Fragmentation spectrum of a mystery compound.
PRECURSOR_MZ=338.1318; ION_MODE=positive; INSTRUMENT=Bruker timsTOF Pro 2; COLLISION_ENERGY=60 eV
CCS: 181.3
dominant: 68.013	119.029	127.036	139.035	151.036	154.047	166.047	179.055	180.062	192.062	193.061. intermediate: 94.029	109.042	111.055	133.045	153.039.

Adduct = [M+H]+
Formula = C16H17F2N3O3
Smiles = COCc1nc(O)cc(N2CCOC(c3ccc(F)c(F)c3)C2)n1
